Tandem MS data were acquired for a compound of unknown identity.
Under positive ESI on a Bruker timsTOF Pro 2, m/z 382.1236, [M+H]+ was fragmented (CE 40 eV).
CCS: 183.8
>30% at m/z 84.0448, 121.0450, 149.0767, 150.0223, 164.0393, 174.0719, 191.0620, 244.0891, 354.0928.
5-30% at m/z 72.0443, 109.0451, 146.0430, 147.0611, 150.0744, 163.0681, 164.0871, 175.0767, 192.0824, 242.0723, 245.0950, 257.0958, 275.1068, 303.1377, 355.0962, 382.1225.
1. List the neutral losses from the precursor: C2H4 (ethylene) to 354.0928
2. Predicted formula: C17H20FN3O4S
3. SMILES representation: CS(=O)(=O)N1CCOC(c2nnc(C3(c4ccc(F)cc4)CCC3)o2)C1
